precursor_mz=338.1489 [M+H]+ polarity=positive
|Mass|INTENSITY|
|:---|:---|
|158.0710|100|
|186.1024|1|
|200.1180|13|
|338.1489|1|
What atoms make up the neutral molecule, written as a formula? C19H19N3O3. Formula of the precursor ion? C19H20N3O3+. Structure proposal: CC(C)n1nccc1-c1ncccc1COc1cccc(O)c1C=O. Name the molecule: Voxelotor. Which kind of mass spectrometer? Orbitrap ID-X. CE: NCE 20%.
